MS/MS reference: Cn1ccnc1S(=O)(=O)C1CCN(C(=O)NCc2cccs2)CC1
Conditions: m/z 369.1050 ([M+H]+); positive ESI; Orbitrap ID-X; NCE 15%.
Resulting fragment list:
97.0101 / 1.00 "C5H5S+"; 369.1044 / 0.17 "C15H21N4O3S2+"; 83.0599 / 0.09 "C4H7N2+"; 256.0747 / 0.05 "C10H14N3O3S+"; 285.1014 / 0.05 "C11H17N4O3S+"; 326.0989 / 0.03
